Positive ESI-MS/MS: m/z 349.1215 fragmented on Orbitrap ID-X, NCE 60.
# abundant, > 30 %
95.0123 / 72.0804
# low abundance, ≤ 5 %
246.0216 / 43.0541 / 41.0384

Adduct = [M+H]+
Neutral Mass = 348.1144
Candidate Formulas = C17H20N2O4S (-0.4 ppm), C9H22ClFN6O3S (-1.3 ppm), C18H13FN6O (+2.1 ppm), C18H21FN2S2 (+3.5 ppm), C10H17FN8O3S (+4.0 ppm); 48 CHNOPSFCl formulas within 5 ppm
Formula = C17H20N2O4S
Fragments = 246.0216 C12H8NO3S+; 95.0123 C5H3O2+; 72.0804 C4H10N+
Smiles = COC(=O)c1c(NC(=O)c2ccco2)sc2c1CCN(C(C)C)C2
